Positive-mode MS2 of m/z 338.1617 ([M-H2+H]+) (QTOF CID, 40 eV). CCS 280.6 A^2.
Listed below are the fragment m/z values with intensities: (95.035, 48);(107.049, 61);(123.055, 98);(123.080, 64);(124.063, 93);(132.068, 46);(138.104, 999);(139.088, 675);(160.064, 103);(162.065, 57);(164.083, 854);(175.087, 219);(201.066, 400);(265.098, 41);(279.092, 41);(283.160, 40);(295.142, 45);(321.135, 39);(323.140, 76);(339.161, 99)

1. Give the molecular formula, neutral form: C18H21N5O2
2. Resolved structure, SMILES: CCc1cc(C(=O)N2CCC(n3c(=O)[nH]c4ccccc43)CC2)[nH]n1
